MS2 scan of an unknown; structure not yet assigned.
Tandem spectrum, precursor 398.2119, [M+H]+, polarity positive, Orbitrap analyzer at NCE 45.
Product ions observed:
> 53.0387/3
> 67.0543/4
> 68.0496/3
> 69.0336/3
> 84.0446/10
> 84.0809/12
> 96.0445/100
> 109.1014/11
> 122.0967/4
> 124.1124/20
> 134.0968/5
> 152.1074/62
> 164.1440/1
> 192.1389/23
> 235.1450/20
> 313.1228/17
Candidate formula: C19H31N3O4S. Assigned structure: CC(C)C1C(=O)N(S(C)(=O)=O)C2CCN(C(=O)C=CCN3CCCCC3)C12.
